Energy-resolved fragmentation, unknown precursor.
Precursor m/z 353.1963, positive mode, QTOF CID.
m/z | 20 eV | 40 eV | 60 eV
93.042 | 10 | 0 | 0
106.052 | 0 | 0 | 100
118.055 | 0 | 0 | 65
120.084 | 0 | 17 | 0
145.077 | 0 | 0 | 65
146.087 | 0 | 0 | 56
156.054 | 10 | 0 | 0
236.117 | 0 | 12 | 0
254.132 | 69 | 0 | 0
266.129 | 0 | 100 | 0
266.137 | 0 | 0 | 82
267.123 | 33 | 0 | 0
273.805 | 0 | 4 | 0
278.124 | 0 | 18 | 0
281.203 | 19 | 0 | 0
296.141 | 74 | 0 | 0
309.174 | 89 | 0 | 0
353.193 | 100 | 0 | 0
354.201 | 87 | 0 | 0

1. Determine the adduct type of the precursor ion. [M+H-CH3OH]+
2. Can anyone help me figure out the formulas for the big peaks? 309.174 C18H21N4O+; 296.141 C17H18N3O2+; 267.123 C15H15N4O+; 145.077 C9H9N2+; 118.055 C7H6N2+; 106.052 C6H6N2+
3. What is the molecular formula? C21H28N4O3
4. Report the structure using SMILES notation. c1ccccc1CC(=O)N1CCCC1C(=O)NCc1c(CC)nn(C)c1OC
